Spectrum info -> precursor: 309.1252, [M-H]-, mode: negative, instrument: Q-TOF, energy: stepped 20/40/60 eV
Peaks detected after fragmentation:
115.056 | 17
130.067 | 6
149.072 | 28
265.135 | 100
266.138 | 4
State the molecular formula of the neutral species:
C18H18N2O3
Putative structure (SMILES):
CCc1ccnc(C(=O)NC2CC(C(=O)O)c3ccccc32)c1
